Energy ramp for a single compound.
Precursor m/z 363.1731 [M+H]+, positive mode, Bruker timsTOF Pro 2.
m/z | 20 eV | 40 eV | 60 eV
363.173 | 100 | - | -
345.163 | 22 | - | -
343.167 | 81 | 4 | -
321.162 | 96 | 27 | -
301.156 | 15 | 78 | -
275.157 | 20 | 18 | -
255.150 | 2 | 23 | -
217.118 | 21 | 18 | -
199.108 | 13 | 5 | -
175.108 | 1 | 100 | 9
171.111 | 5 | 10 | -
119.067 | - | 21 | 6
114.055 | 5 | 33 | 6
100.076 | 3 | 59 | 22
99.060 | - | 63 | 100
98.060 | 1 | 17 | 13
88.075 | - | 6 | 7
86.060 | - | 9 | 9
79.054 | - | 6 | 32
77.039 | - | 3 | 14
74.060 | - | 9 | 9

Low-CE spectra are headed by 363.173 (C16H25F2N2O5+); high-CE spectra are headed by 99.060 (C6H8F+).
Identify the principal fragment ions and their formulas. 345.163 C16H23F2N2O4+; 343.167 C16H24FN2O5+; 321.162 C14H23F2N2O4+; 301.156 C14H22FN2O4+; 275.157 C13H21F2N2O2+; 255.150 C13H20FN2O2+; 217.118 C9H17N2O4+; 199.108 C9H15N2O3+. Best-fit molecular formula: C16H24F2N2O5. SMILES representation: CC(=O)N(CC(=O)O)CC1CN(C(=O)C2CCC(F)(F)CC2)CCO1.
